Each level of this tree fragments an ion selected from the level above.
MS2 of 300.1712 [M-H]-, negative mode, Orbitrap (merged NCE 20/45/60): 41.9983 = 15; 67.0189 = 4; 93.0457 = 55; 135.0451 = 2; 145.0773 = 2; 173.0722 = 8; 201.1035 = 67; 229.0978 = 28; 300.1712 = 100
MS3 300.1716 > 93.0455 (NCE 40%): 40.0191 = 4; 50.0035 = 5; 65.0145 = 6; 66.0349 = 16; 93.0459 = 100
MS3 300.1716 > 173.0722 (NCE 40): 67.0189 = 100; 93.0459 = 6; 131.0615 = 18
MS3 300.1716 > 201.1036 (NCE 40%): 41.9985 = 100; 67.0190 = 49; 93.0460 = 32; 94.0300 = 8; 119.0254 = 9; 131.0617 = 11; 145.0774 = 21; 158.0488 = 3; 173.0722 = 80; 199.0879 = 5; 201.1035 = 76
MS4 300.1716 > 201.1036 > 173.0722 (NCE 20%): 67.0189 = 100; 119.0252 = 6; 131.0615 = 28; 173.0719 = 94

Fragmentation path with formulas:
C17H22N3O2- -(C12H17NO2)-> C5H5N2-
C17H22N3O2- -(C7H13NO)-> C10H9N2O-
C17H22N3O2- -(C5H9NO)-> C12H13N2O- -(C2H4)-> C10H9N2O-
FORMULA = C17H23N3O2
SMILES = O=C(Nc1ccncc1)C1CCCCC1C(=O)N1CCCC1
